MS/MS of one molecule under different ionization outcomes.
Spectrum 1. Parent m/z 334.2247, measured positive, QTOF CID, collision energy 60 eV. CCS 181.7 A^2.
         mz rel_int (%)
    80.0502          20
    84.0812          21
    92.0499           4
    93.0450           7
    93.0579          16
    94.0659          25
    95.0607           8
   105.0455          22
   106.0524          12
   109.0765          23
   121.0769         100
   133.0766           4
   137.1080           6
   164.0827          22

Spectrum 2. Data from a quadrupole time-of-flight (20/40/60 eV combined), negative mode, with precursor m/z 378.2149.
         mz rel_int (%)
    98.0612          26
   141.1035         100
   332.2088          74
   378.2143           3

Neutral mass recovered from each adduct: 333.2174 from 334.2247 as [M+H]+, 333.2167 from 378.2149 as [M+HCOO]-.
Formula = C17H27N5O2
Fragments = from the [M+HCOO]- precursor, 332.2088 C17H26N5O2-, 141.1035 C7H13N2O-, 98.0612 C5H8NO-
Smiles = c1(CNC(=O)N2CCC(C)(C(=O)NC)C2)c(C2CCC2)cnn1C
